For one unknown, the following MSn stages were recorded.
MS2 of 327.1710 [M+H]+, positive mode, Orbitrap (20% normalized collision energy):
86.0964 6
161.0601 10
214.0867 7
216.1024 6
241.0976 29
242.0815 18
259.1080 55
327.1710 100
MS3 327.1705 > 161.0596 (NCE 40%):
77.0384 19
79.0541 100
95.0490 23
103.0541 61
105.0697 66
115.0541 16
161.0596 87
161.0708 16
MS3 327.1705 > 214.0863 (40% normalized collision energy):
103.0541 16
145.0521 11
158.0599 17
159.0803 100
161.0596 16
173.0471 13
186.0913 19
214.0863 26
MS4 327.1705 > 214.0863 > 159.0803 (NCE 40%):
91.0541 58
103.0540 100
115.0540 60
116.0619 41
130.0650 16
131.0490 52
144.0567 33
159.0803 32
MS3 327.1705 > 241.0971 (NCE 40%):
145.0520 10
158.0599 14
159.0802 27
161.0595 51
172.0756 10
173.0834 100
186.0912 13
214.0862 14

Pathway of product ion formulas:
C19H23N2O3+ -(C6H11NO)-> C13H12NO2+ -(C2HNO)-> C11H11O+
C19H23N2O3+ -(C5H10O)-> C14H13N2O2+
formula: C19H22N2O3
smiles: CC1Cc2cc(-c3cc(CC(=O)NC4CCCC4)no3)ccc2O1
